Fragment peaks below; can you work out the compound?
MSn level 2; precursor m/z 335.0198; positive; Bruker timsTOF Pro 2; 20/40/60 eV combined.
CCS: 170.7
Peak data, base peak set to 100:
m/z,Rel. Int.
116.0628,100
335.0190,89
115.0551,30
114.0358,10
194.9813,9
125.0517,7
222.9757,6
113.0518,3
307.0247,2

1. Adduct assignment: [M+H]+
2. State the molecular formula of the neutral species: C15H12BrFN2O
3. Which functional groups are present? amide, benzene ring, pyridine, aryl fluoride, aryl bromide
4. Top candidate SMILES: O=C(Nc1ccncc1F)C1(c2cccc(Br)c2)CC1
